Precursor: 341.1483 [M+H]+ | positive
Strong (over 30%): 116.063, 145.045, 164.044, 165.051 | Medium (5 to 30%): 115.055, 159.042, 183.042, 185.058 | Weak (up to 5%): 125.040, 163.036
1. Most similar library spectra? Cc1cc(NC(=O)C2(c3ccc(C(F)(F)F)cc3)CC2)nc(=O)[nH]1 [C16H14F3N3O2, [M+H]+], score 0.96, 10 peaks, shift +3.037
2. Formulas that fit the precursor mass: C17H19F3N2O2 (+3.4 ppm), C15H24N4OS2 (+5.5 ppm), C12H20ClF3N6 (+5.9 ppm), C12H22F2N4O3S (+8.7 ppm); 59 CHNOPSFCl formulas within 10 ppm
3. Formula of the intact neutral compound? C17H19F3N2O2
4. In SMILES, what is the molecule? C1CN(C(C)=O)CCN1C(=O)C1(c2cccc(C(F)(F)F)c2)CC1
5. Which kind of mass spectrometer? Bruker timsTOF Pro 2
6. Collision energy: 60 eV
